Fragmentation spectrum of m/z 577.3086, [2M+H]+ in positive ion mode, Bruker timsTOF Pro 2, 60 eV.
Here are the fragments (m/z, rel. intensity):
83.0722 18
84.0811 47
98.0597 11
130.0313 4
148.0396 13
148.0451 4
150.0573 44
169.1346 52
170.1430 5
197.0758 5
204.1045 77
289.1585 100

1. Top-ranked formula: C13H24N2O3S
2. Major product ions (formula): 169.1346 C9H17N2O+; 148.0451 C5H10NO2S+; 98.0597 C5H8NO+; 84.0811 C5H10N+; 83.0722 C5H9N+
3. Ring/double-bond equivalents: 3
4. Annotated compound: 1-[1-(butane-1-sulfonyl)piperidin-3-yl]pyrrolidin-2-one
5. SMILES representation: C1CCC(N2CCCC2=O)CN1S(=O)(=O)CCCC
